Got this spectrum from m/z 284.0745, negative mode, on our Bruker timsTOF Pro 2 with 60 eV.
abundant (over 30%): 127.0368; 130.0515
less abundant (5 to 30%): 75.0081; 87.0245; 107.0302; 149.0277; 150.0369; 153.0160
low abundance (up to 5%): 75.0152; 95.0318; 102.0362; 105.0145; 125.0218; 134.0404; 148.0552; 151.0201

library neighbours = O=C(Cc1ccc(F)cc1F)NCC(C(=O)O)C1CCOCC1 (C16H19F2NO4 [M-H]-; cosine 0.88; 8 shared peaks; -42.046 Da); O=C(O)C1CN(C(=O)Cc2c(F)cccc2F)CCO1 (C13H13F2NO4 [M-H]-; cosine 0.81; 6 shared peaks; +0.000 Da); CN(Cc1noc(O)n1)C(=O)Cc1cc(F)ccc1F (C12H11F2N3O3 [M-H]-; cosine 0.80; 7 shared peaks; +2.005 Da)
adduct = [M-H]-
neutral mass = 285.0813
formula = C13H13F2NO4
fragments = 153.0160 C8H3F2O-; 134.0404 C8H5FN-; 130.0515 C5H8NO3-; 127.0368 C7H5F2-; 107.0302 C7H4F-; 105.0145 C7H2F-; 87.0245 C7H3-; 75.0081 C2H3O3-
rdbe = 7
smiles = C(=O)(Cc1c(F)cccc1F)NC1CCOC1C(=O)O
name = rac-(2R,3S)-3-[2-(2,6-difluorophenyl)acetamido]oxolane-2-carboxylic acid
